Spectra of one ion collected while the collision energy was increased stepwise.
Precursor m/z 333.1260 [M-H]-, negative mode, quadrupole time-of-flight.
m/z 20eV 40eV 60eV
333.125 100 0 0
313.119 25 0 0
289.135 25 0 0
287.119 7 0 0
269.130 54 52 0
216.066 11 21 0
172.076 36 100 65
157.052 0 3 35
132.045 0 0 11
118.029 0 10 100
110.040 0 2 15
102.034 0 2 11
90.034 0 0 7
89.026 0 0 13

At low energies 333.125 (C17H18FN2O4-) dominates the spectrum; 118.029 (C7H4NO-) does so at high energies.
- Formula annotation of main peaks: 313.119 C17H17N2O4-; 289.135 C16H18FN2O2-; 269.130 C16H17N2O2-; 216.066 C12H10NO3-; 172.076 C11H10NO-; 132.045 C8H6NO-; 118.029 C7H4NO-; 110.040 C6H5FN-
- Elemental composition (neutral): C17H19FN2O4
- Translate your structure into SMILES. O=C(O)c1ccc(NC(=O)C2CCCN(C(=O)C3CC3)C2)c(F)c1
